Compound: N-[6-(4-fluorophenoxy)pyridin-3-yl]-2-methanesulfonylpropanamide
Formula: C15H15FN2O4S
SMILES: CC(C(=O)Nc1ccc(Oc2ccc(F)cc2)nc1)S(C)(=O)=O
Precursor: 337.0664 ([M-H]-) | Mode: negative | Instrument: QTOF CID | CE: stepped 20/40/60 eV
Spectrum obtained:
63.963(3) <O2S->,
78.987(33) <CH3O2S->,
91.994(14) <C2H4O2S->,
107.018(88) <C3H7O2S->,
108.029(5),
203.062(4) <C11H8FN2O->,
229.042(9) <C12H6FN2O2->,
257.074(2) <C14H10FN2O2->,
337.067(100) <C15H14FN2O4S->
